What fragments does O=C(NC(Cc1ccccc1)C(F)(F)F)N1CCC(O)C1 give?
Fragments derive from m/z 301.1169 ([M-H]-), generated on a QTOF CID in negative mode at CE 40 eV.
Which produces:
big peaks [over 30%]: 118.0662 [C8H8N-]. mid-size peaks [5 to 30%]: 68.9945 [CF3-],84.0466 [C4H6NO-],116.0517,128.0505 [C9H6N-],168.0613 [C9H8F2N-],168.0673. small peaks [up to 5%]: 213.0665,231.1113 [C11H14F3N2-],233.0757.
